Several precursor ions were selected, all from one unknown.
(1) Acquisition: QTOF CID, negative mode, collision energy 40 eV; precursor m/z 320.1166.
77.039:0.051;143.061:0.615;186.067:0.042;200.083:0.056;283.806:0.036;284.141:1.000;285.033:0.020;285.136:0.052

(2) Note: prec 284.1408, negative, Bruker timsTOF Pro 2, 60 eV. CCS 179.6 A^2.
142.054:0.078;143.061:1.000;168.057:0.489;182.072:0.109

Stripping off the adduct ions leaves 285.1472 from 320.1166 as [M+Cl]-; 285.1481 from 284.1408 as [M-H]-.
Q: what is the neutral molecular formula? C16H19N3O2. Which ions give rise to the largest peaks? from the [M+Cl]- precursor, 284.141 C16H18N3O2-, 200.083 C11H10N3O-, 186.067 C10H8N3O-, 143.061 C9H7N2-, 77.039 C6H5-. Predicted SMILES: O=C(NCC1(O)CCCC1)c1c[nH]c(-c2ccccc2)n1. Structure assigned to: N-[(1-hydroxycyclopentyl)methyl]-2-phenyl-1H-imidazole-4-carboxamide.
